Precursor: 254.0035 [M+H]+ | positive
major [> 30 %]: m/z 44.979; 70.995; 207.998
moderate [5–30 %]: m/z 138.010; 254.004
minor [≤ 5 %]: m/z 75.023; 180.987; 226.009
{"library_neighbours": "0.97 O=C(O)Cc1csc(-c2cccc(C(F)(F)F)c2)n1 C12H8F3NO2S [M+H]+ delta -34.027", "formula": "C11H8ClNO2S", "precursor_ion": "C11H9ClNO2S+", "fragments": "207.998 C10H7ClNS+", "smiles": "O=C(O)Cc1csc(-c2cccc(Cl)c2)n1", "instrument": "Orbitrap ID-X, MSn scans merged into one pseudo-MS2", "collision_energy": "merged NCE 20/30/40/60"}
